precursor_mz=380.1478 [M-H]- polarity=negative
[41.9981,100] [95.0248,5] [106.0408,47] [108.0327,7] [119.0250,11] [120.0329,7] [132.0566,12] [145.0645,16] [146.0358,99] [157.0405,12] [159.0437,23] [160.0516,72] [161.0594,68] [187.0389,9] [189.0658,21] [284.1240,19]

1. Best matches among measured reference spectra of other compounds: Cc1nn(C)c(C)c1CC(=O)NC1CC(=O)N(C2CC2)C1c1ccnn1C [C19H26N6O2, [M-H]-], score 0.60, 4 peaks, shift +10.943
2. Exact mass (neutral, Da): 381.1549
3. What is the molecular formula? C18H19N7O3
4. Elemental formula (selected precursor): C18H18N7O3-
5. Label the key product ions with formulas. 160.0516 C8H6N3O-, 159.0437 C8H5N3O-, 157.0405 C9H5N2O-, 145.0645 C8H7N3-, 41.9981 CNO-
6. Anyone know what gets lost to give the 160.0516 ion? C10H12N4O2
7. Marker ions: 41.9981 = cyanate
8. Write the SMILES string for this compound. COc1ccc(NC(=O)NCc2cccc(C(N)=O)c2)cc1-n1nnnc1C
9. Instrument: Orbitrap ID-X
10. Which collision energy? NCE 60
